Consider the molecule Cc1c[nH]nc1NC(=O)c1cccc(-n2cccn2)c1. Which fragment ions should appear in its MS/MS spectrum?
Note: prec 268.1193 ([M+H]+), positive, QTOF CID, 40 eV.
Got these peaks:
strong (>30%): 116.0499 143.0609 [C9H7N2+] 171.0561 [C10H7N2O+]
medium (5-30%): 106.0404 [C5H4N3+] 142.0532 [C9H6N2+] 145.0761 [C9H9N2+] 250.1090 [C14H12N5+]
weak (<5%): 89.0388 [C7H5+] 118.0655 170.0713 [C10H8N3+] 182.0729 [C11H8N3+] 223.0967
